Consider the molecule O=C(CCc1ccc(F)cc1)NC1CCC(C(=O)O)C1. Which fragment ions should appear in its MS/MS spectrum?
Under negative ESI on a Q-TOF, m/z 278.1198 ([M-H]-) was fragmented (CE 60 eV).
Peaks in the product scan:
intense [> 30 %] at m/z 95.031 [C6H4F-] 128.071 [C6H10NO2-].
moderate [5–30 %] at m/z 101.040 [C8H5-] 110.060 [C6H8NO-].
faint [≤ 5 %] at m/z 82.029 [C4H4NO-] 121.049.
Collision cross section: 166.2
